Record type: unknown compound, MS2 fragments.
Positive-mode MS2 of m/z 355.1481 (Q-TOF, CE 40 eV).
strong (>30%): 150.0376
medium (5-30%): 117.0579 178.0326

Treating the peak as [M+H]+ leaves a neutral of 355.1481 - 1.0073 = 354.1408 Da.
Mass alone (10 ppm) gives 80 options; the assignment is C20H22N2O2S, error +1.8 ppm, RDBE 11.
Diagnostic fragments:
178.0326 C9H8NOS+, loss of C11H15NO
150.0376 C8H8NS+, loss of C12H15NO2
117.0579 C8H7N+, loss of C12H16NO2S
Substructure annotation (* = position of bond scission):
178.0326 *CN1C(=O)CSc2ccccc21
117.0579 *N(*)c1cc(C)ccc1C
Verdict: CCN(C(=O)CN1C(=O)CSc2ccccc21)c1cc(C)ccc1C (formula C20H22N2O2S).
